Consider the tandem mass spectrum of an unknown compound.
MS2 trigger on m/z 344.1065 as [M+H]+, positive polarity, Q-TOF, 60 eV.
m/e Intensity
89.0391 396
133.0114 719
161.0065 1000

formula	C17H17N3O3S
smiles	COC1CC(c2nnc(C)o2)N(C(=O)c2cc3ccccc3s2)C1
